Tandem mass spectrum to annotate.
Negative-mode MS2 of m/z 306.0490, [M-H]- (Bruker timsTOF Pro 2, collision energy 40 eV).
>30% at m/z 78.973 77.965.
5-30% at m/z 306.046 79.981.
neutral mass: 307.0558
precursor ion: C11H14ClFN3O2S-
fragments: 79.981 H2NO2S-, 78.973 HNO2S-, 77.965 NO2S-
formula: C11H15ClFN3O2S
smiles: NS(=O)(=O)N1CCN(Cc2ccc(F)cc2Cl)CC1
